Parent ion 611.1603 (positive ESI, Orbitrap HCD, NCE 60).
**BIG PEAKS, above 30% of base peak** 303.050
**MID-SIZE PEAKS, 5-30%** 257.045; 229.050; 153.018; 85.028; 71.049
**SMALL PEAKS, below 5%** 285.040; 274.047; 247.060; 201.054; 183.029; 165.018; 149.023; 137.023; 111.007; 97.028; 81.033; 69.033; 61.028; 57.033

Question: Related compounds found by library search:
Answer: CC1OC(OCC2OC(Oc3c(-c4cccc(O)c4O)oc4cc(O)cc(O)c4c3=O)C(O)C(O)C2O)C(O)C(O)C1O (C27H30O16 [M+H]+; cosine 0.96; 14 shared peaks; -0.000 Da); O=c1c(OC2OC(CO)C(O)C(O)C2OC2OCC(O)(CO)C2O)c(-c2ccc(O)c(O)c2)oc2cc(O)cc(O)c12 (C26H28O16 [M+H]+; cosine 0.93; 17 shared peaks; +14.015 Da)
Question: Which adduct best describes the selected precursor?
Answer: [M+H]+
Question: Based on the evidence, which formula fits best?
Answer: C27H30O16
Question: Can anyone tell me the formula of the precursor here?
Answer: C27H31O16+
Question: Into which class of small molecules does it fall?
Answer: Flavonoid glycosides
Question: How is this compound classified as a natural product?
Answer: Shikimates and Phenylpropanoids / Flavonoids / Flavonols
Question: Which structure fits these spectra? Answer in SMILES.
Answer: CC1OC(OCC2OC(Oc3c(-c4ccc(O)c(O)c4)oc4cc(O)cc(O)c4c3=O)C(O)C(O)C2O)C(O)C(O)C1O
Question: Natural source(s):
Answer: Hypericum perforatum, Styphnolobium japonicum, Vitis vinifera, among others
